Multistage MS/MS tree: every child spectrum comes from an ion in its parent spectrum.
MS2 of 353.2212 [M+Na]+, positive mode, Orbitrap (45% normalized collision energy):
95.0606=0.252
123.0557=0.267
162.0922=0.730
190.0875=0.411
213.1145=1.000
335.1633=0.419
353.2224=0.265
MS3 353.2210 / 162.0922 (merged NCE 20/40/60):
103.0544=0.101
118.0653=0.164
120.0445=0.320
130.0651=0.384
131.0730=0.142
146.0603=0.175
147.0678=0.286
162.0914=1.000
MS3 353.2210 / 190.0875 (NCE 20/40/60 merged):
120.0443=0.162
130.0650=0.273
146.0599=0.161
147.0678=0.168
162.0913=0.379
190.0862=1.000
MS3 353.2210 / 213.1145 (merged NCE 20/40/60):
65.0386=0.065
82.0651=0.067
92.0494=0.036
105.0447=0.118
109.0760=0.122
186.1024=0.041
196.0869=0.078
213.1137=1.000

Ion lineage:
C20H30N2NaO2+, minus C10H18NNaO gives C10H12NO+
C20H30N2NaO2+, minus C9H18NNa gives C11H12NO2+
C20H30N2NaO2+, minus C6H15NNaO gives C14H15NO+
Question: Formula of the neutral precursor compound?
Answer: C20H30N2O2
Question: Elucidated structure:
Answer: CC(C)(C)CC(=O)NCC(=O)N1CCCC1CCc1ccccc1
